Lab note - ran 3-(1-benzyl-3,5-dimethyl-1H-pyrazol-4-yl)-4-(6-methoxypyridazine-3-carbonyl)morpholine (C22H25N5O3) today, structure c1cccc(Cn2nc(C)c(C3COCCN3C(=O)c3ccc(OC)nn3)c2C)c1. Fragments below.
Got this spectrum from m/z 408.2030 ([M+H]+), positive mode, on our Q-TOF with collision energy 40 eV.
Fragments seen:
91.054 (100, C7H7+), 109.040 (12, C5H5N2O+), 136.051 (17, C6H6N3O+), 137.035 (60, C6H5N2O2+), 151.051 (3, C7H7N2O2+), 180.077 (69, C8H10N3O2+), 199.124 (3, C13H15N2+), 222.088 (22, C10H12N3O3+), 229.134 (10, C14H17N2O+)
CCS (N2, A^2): 202.3
